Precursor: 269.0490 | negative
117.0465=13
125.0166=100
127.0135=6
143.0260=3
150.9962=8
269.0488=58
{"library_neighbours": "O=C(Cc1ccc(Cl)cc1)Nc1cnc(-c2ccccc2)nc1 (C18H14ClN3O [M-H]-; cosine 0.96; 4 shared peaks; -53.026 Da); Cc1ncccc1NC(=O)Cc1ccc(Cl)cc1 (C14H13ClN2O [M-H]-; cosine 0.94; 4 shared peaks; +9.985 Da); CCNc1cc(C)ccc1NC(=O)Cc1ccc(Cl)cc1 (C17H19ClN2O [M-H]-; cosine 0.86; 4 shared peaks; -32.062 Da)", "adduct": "[M-H]-", "formula": "C15H11ClN2O", "fragments": "150.9962 C8H4ClO-; 125.0166 C7H6Cl-; 117.0465 C7H5N2-", "smiles": "N#Cc1ccc(NC(=O)Cc2ccc(Cl)cc2)cc1", "instrument": "Bruker timsTOF Pro 2", "collision_energy": "20 eV", "ccs": "164.2"}
